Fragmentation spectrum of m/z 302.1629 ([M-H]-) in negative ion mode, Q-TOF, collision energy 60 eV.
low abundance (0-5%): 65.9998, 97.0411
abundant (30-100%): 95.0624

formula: C15H21N5O2
smiles: Cc1cc(NC(=O)C(C)N2CC(n3nc(C)cc3C)C2)on1
